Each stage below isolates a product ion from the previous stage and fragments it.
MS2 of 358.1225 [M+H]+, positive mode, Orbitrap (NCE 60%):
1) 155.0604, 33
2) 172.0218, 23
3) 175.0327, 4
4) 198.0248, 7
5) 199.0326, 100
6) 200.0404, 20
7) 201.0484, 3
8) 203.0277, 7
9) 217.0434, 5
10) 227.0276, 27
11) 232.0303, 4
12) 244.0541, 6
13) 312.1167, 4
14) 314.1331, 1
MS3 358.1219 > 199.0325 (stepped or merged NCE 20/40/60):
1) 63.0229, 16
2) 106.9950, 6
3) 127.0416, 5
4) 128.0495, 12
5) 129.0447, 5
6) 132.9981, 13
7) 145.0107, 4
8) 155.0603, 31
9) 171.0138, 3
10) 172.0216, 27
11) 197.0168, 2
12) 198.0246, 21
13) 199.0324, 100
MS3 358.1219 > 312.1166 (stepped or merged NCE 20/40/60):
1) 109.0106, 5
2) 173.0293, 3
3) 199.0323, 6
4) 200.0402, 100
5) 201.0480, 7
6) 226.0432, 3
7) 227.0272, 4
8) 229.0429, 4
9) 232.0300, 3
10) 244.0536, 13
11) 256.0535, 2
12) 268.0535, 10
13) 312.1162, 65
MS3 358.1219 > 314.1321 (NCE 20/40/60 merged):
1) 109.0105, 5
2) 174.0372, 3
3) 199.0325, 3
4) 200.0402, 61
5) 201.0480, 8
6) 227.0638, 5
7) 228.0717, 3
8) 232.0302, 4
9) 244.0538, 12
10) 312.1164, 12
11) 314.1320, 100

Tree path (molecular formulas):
C18H20N3O3S+ -(C7H13NO3)-> C11H7N2S+
C18H20N3O3S+ -(CH2O2)-> C17H18N3OS+
C18H20N3O3S+ -(CO2)-> C17H20N3OS+
Formula	C18H19N3O3S
Class	Amino acids, peptides, and analogues
Smiles	c12ccc(C(=O)NC(C(=O)O)C(C)CC)cc1sc(-n1cccc1)n2
Name	N-{[2-(1H-Pyrrol-1-yl)-1,3-benzothiazol-6-yl]carbonyl}-L-isoleucine
